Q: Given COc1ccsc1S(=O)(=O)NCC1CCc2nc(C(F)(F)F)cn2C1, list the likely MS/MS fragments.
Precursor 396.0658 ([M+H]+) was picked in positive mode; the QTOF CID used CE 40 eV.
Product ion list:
mz = { 176.968,396.066,218.090,190.070,129.001,376.060,189.064,203.080 };
intensity = { 1.000,0.439,0.263,0.200,0.191,0.181,0.171,0.166 };
Collision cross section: 179.8
